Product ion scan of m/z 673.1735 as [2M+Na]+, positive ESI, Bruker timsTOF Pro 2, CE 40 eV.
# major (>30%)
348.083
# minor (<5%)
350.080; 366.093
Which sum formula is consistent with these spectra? C14H19N3O2S2.
